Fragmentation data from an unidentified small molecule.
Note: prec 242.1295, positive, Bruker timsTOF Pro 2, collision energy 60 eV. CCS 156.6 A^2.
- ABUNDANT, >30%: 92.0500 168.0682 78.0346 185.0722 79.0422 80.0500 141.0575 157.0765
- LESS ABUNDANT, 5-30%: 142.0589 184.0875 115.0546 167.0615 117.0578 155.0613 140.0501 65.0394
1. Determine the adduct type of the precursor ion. [M+H]+
2. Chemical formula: C14H15N3O
3. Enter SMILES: CCN(C(=O)c1cccnc1)c1ncccc1C
